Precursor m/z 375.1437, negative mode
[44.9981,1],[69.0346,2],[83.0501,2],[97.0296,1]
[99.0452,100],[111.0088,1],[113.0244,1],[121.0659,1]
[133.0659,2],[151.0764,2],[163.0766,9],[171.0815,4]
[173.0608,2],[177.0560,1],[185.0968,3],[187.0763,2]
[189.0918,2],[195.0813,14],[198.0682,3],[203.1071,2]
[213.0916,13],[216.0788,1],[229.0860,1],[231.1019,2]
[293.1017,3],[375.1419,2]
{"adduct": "[M-H]-", "formula": "C20H24O7", "fragments": "213.0916 C14H13O2-, 195.0813 C14H11O-, 185.0968 C13H13O-, 171.0815 C12H11O-, 99.0452 C5H7O2-", "class": "Lipids and lipid-like molecules > Fatty Acyls > Fatty acid esters", "smiles": "C=C1C(=O)CC2OC2(C)CC2OC(=O)C(=C)C2C(O)C1OC(=O)C(C)=CC", "instrument": "Orbitrap ID-X", "collision_energy": "NCE 30"}
